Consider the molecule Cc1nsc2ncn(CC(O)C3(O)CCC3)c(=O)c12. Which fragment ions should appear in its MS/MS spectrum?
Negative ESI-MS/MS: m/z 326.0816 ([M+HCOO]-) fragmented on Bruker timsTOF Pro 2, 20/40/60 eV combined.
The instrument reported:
Mz 81.975 Int 24
Mz 111.002 Int 30
Mz 123.002 Int 72
Mz 138.997 Int 30
Mz 166.008 Int 999
Mz 180.024 Int 387
Mz 194.003 Int 23
Mz 208.018 Int 23
Mz 210.034 Int 62
Mz 219.011 Int 26
Mz 232.054 Int 22
Mz 236.050 Int 40
Mz 237.022 Int 24
Mz 250.065 Int 298
Mz 262.066 Int 58
Mz 280.076 Int 534
CCS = 171.6
